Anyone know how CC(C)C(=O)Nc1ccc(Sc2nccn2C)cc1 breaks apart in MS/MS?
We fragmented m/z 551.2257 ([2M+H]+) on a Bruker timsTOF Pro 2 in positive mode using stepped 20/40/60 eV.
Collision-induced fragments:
strong (>30%): 276.116 [C14H18N3OS+]
medium (5-30%): 113.016 [C4H5N2S+] 206.075 [C10H12N3S+]
weak (<5%): 71.990 258.107 [C14H16N3S+]
